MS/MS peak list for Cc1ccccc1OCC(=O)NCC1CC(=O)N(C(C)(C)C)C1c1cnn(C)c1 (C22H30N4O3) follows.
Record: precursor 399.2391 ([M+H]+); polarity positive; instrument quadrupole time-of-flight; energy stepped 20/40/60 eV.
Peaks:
DOMINANT (> 30 %):
178.098	234.161
INTERMEDIATE (5–30 %):
95.061	96.045	121.076	133.077	135.092	161.072	166.098	222.161	399.239
MINOR (≤ 5 %):
106.065
